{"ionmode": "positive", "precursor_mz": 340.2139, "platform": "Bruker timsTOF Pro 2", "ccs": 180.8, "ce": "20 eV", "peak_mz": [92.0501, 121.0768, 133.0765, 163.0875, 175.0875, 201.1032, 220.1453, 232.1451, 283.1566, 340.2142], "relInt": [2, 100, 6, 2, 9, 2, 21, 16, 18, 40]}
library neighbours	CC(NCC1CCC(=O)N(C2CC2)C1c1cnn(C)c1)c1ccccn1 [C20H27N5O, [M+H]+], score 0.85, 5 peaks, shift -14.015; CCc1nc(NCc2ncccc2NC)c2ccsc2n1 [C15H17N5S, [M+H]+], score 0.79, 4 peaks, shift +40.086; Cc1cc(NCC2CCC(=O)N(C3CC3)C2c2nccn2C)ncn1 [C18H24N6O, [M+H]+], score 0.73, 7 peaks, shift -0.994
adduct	[M+H]+
candidate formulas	C19H25N5O (+2.1 ppm), C15H30FNO6 (+2.7 ppm), C19H33NS2 (+3.5 ppm), C14H31FN3O3P (-6.1 ppm), C17H35Cl2NO (-8.7 ppm); 21 CHNOPSFCl formulas within 10 ppm
formula	C19H25N5O
smiles	Cc1ccnc(NCC2CCC(=O)N(C3CC3)C2c2cnn(C)c2)c1
